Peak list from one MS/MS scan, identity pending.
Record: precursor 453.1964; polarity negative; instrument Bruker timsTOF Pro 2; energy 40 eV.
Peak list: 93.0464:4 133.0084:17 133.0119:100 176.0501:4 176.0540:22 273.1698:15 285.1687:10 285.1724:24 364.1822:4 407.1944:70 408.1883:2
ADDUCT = [M+HCOO]-
FORMULA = C23H28N4OS
SMILES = CC(NC(=O)NCCC1CCN(c2ccncc2)CC1)c1cc2ccccc2s1
